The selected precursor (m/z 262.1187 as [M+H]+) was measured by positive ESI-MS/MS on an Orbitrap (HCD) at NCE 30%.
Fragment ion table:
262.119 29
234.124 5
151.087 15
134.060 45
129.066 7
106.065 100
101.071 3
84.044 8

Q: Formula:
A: C13H15N3O3
Q: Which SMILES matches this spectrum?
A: O=C1CCC(NC(=O)CCc2cccnc2)C(=O)N1
